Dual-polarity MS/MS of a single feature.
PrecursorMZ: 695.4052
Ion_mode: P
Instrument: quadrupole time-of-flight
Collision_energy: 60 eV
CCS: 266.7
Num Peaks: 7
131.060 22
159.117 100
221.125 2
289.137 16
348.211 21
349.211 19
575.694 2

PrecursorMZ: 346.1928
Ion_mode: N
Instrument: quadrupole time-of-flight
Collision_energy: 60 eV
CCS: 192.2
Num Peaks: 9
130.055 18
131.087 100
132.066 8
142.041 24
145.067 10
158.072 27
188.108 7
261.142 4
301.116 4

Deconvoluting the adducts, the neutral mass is 347.1990 from 695.4052 as [2M+H]+, 347.2001 from 346.1928 as [M-H]-.
Based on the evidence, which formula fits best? C22H25N3O. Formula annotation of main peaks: from the [2M+H]+ precursor, 159.117 C12H15+; 131.060 C8H7N2+. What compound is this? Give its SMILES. c1(C)cc(C)cc(C2(C(=O)N(C)Cc3nc4ccccc4[nH]3)CCC2)c1.
